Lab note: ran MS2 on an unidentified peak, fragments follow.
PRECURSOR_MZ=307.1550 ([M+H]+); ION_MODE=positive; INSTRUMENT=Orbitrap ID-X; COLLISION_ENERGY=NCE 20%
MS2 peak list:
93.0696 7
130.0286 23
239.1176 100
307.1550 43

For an [M+H]+ ion, the uncharged species has mass 307.1550 - 1.0073 = 306.1477 Da.
Considering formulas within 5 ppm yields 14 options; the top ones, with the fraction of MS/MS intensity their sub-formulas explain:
C8H16F2N10O +0.2 ppm, 82%
C10H22N6O3S +1.0 ppm, 82%
C18H18N4O -1.1 ppm, 100%
C10H20ClFN8 -2.0 ppm, 100%
C13H18F4N4 +3.1 ppm, 82%
Rather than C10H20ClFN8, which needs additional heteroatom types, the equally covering C18H18N4O is selected (-1.1 ppm, RDBE 12).
Peak-by-peak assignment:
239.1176 C15H15N2O+, loss of C3H4N2
130.0286 C8H4NO+, loss of C10H15N3
93.0696 C7H9+, loss of C11H10N4O
Correct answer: N#Cc1cccc(C(=O)N2C3CCC2CC(n2cccn2)C3)c1 with formula C18H18N4O
